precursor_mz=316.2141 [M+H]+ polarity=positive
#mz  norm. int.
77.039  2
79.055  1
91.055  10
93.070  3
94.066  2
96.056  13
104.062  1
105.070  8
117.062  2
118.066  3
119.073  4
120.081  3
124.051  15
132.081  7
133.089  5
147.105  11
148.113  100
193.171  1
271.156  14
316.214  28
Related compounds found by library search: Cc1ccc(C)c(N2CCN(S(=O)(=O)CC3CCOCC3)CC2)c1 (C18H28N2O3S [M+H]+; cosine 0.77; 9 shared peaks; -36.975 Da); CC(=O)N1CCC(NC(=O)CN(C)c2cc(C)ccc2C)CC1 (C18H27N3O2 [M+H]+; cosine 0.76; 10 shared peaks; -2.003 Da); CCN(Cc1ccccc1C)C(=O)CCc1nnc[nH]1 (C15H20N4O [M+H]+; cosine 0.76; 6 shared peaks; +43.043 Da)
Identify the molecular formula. C17H25N5O
Precursor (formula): C17H26N5O+
From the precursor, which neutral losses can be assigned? C2H7N (dimethylamine or ethylamine) to 271.156
Identify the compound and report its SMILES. CCN(Cc1ccc(CN(C)C)cc1)C(=O)CCc1nnc[nH]1
Which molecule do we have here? N-({4-[(dimethylamino)methyl]phenyl}methyl)-N-ethyl-3-(4H-1,2,4-triazol-3-yl)propanamide
Instrument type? Bruker timsTOF Pro 2
Energy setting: stepped 20/40/60 eV
CCS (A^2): 168.4
